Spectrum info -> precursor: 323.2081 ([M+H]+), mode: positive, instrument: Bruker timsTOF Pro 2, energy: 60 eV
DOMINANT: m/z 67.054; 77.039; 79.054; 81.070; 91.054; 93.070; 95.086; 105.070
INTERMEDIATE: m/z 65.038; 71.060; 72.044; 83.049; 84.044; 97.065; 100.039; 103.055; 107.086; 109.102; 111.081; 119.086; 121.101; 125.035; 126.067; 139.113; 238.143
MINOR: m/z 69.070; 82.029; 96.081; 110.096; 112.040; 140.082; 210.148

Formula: C16H26N4O3
Smiles: CC1N(C(=O)CCc2nc(N(C)C)no2)CCC12CCOCC2
